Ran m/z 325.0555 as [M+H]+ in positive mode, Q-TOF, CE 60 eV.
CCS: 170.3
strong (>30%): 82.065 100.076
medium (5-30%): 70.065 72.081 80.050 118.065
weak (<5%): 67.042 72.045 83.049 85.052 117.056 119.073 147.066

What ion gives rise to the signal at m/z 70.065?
C4H8N+
How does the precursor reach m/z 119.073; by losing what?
C6H9BrNO2
Candidate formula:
C14H17BrN2O2
Q: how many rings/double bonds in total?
7
Structure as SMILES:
CC1OCCNC1C(=O)N1CCc2cc(Br)ccc21
